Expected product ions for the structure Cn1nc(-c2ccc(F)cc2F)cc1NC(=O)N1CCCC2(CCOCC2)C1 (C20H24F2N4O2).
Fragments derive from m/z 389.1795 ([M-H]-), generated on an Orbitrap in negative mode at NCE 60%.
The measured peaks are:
STRONG [> 30 %]:
234.048; 219.024; 41.998
MEDIUM [5–30 %]:
208.068; 389.179; 158.040; 214.041; 193.045
